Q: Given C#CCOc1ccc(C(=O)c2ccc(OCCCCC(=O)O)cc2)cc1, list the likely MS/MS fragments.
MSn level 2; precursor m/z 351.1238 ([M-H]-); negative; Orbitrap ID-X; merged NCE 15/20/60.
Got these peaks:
(93.0339,2) (C6H5O-)
(131.0494,7) (C9H7O-)
(158.0364,2) (C10H6O2-)
(183.0441,8) (C12H7O2-)
(184.0520,9) (C12H8O2-)
(211.0390,22) (C13H7O3-)
(212.0468,61) (C13H8O3-)
(251.0702,100) (C16H11O3-)
